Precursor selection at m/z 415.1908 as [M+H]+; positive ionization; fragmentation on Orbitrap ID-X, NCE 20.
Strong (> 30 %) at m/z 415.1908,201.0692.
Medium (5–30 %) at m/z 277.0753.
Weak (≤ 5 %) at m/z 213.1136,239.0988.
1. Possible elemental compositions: C20H26N6O2S (-0.7 ppm), C14H25F3N6O5 (-0.8 ppm), C22H26F4O3 (+4.1 ppm), C20H28F6S (+4.7 ppm); 65 CHNOPSFCl formulas within 5 ppm
2. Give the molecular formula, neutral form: C20H26N6O2S
3. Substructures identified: nitrile; sulfonamide; pyridine; pyrrolidine; pyrazole
4. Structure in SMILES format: Cc1nn(C(C)C)c(C)c1S(=O)(=O)N1CCC2CN(c3ccc(C#N)cn3)CC21
